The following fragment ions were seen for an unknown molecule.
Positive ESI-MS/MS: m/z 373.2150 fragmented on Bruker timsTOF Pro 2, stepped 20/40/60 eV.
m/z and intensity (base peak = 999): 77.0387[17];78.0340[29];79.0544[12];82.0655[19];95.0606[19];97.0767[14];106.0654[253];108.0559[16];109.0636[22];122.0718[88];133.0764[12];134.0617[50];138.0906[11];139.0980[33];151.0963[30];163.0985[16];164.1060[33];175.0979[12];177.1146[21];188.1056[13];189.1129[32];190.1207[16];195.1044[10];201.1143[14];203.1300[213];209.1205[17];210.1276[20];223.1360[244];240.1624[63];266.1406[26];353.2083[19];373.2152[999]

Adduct [M+H]+ -> M = 373.2150 - 1.0073 = 372.2077 Da
56 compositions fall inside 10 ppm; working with C19H25FN6O (+0.9 ppm; RDBE 10).
Major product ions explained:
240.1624 C11H19FN5+, loss of C8H7NO
223.1360 C11H16FN4+, loss of C8H10N2O
134.0617 C8H8NO+, loss of C11H18FN5
122.0718 C6H8N3+, loss of C13H18FN3O
106.0654 C7H8N+, loss of C12H18FN5O
The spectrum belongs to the C19H25FN6O compound CC(C(=O)NCC1CC(F)CN1c1ccnc(N(C)C)n1)c1cccnc1.
